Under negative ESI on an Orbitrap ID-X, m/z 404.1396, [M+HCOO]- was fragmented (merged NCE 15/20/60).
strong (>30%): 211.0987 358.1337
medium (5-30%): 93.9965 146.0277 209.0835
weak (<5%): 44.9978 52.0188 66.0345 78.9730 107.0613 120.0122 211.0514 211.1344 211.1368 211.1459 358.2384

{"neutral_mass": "359.1416", "precursor_ion": "C18H22N5O4S-", "fragments": "358.1337 C17H20N5O2S-, 211.0987 C12H11N4-, 93.9965 CH4NO2S-", "neutral_losses": "CH2O2 (formic acid from the adduct) to 358.1337", "formula": "C17H21N5O2S", "rdbe": "10", "groups": "sulfonamide, pyridine, pyrimidine", "smiles": "CS(=O)(=O)NC1CC(Nc2nc(-c3cccnc3)nc3c2CCC3)C1"}
